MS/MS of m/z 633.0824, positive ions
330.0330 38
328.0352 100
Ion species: [2M+Na]+. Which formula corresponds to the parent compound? C15H12ClNO4. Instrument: Bruker timsTOF Pro 2. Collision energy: 20 eV. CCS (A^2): 241.6.
